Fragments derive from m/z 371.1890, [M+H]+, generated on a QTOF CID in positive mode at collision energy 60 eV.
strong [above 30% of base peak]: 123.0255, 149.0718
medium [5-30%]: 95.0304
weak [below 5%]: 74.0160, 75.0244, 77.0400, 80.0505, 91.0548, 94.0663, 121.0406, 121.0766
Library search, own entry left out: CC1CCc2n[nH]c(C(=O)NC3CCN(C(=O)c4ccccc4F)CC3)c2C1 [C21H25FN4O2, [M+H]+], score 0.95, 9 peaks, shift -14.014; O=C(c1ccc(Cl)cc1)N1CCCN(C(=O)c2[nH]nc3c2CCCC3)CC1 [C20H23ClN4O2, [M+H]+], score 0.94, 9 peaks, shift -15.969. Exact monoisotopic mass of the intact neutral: 370.1805. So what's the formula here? C20H23FN4O2. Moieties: amide; benzene ring; piperidine; pyrazole; aryl fluoride. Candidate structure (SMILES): O=C(NC1CCN(C(=O)c2ccccc2F)CC1)c1[nH]nc2c1CCCC2. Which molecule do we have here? N-[1-(2-fluorobenzoyl)piperidin-4-yl]-4,5,6,7-tetrahydro-2H-indazole-3-carboxamide.
